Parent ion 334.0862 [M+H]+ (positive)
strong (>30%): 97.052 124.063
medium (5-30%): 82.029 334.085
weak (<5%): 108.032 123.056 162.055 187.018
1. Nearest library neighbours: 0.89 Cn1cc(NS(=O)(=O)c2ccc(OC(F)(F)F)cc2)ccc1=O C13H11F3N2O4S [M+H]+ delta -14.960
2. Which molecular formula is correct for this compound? C15H15N3O4S
3. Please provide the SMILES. COc1cncc(NS(=O)(=O)c2ccc3c(c2)CCC(=O)N3)c1
4. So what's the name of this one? N-(5-methoxypyridin-3-yl)-2-oxo-1,2,3,4-tetrahydroquinoline-6-sulfonamide
5. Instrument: Bruker timsTOF Pro 2
6. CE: 40 eV
7. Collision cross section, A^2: 183.4
